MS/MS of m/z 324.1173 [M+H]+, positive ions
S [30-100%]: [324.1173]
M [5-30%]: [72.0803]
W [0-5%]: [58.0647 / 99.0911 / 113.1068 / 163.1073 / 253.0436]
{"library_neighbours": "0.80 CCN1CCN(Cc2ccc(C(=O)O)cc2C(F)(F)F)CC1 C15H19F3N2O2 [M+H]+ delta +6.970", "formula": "C15H18FN3O2S", "fragments": "72.0803 C4H10N+", "class": "Organoheterocyclic compounds > Isoquinolines and derivatives", "smiles": "CC1CNCCCN1S(=O)(=O)c1cccc2cncc(F)c12", "name": "Ripasudil", "instrument": "Orbitrap ID-X", "collision_energy": "20% (normalized)"}
